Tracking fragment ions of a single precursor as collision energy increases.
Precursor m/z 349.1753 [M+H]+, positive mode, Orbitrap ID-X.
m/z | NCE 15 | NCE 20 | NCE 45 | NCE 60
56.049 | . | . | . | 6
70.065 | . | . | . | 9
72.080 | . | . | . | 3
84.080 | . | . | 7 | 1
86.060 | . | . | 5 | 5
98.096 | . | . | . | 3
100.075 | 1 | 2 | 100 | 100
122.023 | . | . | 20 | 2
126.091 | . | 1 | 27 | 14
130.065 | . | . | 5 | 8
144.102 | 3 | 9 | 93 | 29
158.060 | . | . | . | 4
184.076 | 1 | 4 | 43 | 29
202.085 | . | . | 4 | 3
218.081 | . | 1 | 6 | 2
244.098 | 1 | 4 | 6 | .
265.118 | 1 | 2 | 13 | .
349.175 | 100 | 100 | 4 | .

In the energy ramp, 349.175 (C18H25N2O5+) starts as the base peak and 100.075 (C5H10NO+) ends as it.
Which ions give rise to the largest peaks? 184.076 C12H10NO+; 144.102 C7H14NO2+; 126.091 C7H12NO+; 100.075 C5H10NO+
Which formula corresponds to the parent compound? C18H24N2O5
What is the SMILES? c12cc(OCC(O)CN3CCOCC3)ccc1[nH]cc2CC(=O)OC
